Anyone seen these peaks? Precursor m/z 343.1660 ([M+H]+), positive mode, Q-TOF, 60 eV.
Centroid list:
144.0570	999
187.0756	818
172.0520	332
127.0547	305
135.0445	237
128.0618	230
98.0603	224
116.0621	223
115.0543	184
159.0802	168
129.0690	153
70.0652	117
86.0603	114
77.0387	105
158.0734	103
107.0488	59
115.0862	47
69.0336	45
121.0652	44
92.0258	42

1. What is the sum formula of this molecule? C19H22N2O4
2. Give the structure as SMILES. COc1ccc(-c2ccc(CCC(=O)N3CCC(C(N)=O)C3)o2)cc1
3. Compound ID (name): 1-{3-[5-(4-methoxyphenyl)furan-2-yl]propanoyl}pyrrolidine-3-carboxamide
